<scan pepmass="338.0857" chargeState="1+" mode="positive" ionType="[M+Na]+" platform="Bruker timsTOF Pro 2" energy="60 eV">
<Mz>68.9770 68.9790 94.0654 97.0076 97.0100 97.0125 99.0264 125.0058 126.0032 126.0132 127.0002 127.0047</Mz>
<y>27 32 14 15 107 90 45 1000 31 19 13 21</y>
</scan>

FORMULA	C14H21NO3S2
RDBE	5
GROUPS	amide; sulfone; thiophene
SMILES	Cc1cscc1C(=O)N(C)C1CCCCC1S(C)(=O)=O
